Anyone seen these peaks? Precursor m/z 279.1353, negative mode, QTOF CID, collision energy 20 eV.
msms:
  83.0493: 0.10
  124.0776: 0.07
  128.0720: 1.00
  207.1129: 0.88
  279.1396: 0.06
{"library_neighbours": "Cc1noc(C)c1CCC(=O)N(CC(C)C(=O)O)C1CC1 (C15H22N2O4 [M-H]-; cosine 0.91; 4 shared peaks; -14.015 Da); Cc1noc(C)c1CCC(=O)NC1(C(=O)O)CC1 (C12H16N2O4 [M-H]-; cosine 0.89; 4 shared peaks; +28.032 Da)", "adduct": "[M-H]-", "neutral_mass": "280.1423", "candidate_formulas": "C14H20N2O4 (+1.0 ppm), C13H25ClO4 (-5.6 ppm), C14H23ClF2O (+7.2 ppm); 18 CHNOPSFCl formulas within 10 ppm", "formula": "C14H20N2O4", "smiles": "Cc1noc(C)c1CCC(=O)N(CCC(=O)O)C1CC1", "name": "3-[N-cyclopropyl-3-(3,5-dimethyl-1,2-oxazol-4-yl)propanamido]propanoic acid"}
